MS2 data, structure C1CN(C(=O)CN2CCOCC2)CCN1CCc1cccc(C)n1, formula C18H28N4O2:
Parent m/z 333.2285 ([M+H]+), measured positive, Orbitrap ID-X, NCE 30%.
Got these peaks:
100.076 100
226.155 47
98.060 20
333.228 10
120.081 3
218.165 2
